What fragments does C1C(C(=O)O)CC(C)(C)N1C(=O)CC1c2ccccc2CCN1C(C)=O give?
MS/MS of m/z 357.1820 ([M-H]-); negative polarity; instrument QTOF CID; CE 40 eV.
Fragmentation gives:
142.0879:100[C7H12NO2-] 188.1088:16[C12H14NO-] 254.1560:6[C17H20NO-] 271.1829:5[C17H23N2O-]
